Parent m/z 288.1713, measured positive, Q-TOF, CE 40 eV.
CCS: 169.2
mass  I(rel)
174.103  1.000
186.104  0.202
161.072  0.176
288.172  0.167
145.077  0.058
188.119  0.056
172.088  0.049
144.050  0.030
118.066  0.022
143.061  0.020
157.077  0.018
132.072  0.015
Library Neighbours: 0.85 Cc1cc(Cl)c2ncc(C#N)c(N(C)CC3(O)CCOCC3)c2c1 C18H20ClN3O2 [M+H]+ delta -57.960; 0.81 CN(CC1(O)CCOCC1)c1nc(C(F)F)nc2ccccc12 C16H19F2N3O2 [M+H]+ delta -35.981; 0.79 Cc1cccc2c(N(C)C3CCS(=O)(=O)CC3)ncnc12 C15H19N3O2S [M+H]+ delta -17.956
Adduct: [M+H]+
Formula: C16H21N3O2
Smiles: Cc1ccc2ncnc(N(C)CC3(O)CCOCC3)c2c1
